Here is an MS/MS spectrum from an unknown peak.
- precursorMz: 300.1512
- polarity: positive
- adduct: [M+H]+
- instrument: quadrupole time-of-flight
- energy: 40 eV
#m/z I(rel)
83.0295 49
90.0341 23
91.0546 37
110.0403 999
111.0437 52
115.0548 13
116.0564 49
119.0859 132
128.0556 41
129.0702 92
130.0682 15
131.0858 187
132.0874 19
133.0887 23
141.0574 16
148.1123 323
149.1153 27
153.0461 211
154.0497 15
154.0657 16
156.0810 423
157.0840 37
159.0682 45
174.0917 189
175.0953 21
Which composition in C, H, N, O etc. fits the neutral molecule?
C17H18FN3O
What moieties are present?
urea, benzene ring, pyridine, aryl fluoride
Best-matching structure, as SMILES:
Cc1ccc2c(c1)CCN(C(=O)NCc1ncccc1F)C2
